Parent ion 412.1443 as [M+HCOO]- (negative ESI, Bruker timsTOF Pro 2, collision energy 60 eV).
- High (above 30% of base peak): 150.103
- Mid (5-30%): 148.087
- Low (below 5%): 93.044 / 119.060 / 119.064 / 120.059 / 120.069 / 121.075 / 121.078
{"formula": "C19H21N5OS", "smiles": "c1sc(-c2ccccc2)nc1CNC(=O)N1CCC(c2ccn[nH]2)CC1", "name": "N-[(2-phenyl-1,3-thiazol-4-yl)methyl]-4-(1H-pyrazol-5-yl)piperidine-1-carboxamide"}
